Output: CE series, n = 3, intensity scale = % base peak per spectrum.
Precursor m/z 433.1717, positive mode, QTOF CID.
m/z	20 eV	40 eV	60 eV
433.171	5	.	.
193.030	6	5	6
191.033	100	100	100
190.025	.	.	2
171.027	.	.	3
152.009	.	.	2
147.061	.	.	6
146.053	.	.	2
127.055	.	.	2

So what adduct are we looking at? [M+H]+
What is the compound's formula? C21H25FN4O3S
Compound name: 2-acetamido-N-[2-(4-{[5-(2-fluorophenyl)thiophen-2-yl]methyl}piperazin-1-yl)-2-oxoethyl]acetamide
SMILES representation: CC(=O)NCC(=O)NCC(=O)N1CCN(Cc2ccc(-c3ccccc3F)s2)CC1
